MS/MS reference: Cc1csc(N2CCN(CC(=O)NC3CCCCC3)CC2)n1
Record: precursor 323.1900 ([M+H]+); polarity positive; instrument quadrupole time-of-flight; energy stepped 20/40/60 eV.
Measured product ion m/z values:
strong, above 30% of base peak: [141.049 [C6H9N2S+]	196.091 [C9H14N3S+]	323.190 [C16H27N4OS+]]
medium, 5-30%: [80.050 [C5H6N+]	82.065 [C5H8N+]	114.038	115.033 [C4H7N2S+]	167.064 [C8H11N2S+]]
weak, below 5%: [73.011	127.033 [C5H7N2S+]	139.033 [C6H7N2S+]	143.045	153.049 [C7H9N2S+]	198.086]
CCS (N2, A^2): 183.4
